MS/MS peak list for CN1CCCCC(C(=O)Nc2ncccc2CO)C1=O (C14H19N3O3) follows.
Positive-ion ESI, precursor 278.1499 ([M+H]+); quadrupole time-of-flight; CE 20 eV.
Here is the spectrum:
m/z: 84.0811 107.0612 125.0717 126.0930 154.0874 242.1295 247.1089 260.1401 278.1507
Rel. Int.: 2 21 64 5 76 6 5 83 100
label: [C5H10N+] [C6H7N2+] [C6H9N2O+] [C7H12NO+] [C8H12NO2+] [C14H16N3O+] [C13H15N2O3+] [C14H18N3O2+] [C14H20N3O3+]
